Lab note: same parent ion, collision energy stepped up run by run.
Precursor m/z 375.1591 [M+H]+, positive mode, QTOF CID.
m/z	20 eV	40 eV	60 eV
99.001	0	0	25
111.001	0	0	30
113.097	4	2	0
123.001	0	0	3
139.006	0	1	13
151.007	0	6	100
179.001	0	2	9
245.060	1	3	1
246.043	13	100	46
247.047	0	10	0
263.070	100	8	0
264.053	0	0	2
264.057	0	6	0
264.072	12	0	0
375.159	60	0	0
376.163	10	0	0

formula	C19H23ClN4O2
smiles	n1c(C(=O)NC2(CCC)CCOC2)nn(-c2ccccc2Cl)c1C1CC1
